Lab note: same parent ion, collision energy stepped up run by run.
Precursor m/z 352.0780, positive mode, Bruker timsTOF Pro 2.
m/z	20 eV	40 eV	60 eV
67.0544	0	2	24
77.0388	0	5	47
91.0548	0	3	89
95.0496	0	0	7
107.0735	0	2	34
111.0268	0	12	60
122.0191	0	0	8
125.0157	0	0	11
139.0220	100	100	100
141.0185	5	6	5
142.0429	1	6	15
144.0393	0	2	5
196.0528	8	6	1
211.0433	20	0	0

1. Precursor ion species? [M+H]+
2. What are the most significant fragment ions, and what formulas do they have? 211.0433 C10H11O3S+, 142.0429 C7H9ClN+, 139.0220 C7H7OS+, 125.0157 C7H6Cl+, 111.0268 C6H7S+, 107.0735 C7H9N+, 91.0548 C7H7+, 77.0388 C6H5+
3. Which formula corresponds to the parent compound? C17H18ClNO3S
4. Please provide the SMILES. Cc1ccc(S(=O)(=O)CCC(=O)Nc2cccc(Cl)c2C)cc1
